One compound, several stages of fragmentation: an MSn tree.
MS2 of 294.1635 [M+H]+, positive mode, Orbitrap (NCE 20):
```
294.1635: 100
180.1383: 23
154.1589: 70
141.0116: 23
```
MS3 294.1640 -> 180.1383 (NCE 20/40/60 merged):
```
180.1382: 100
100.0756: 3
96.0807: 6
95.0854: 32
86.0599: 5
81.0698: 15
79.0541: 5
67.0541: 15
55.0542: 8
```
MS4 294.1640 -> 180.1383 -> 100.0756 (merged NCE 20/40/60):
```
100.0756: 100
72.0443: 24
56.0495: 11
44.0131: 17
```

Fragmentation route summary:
C15H24N3OS+ -(C4H6N2S)-> C11H18NO+ -(C6H8)-> C5H10NO+
formula: C15H23N3OS
smiles: Cc1csc(NC(=O)N2CCCC3(CCCCC3)C2)n1
